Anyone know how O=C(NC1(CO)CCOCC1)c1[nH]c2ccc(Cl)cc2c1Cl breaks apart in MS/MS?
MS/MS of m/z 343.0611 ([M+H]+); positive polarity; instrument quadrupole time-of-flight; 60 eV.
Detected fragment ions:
127.0545 19
151.0185 20
156.9611 80
183.9719 100 C8H4Cl2N+
211.9668 47 C9H4Cl2NO+
Collision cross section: 176.7
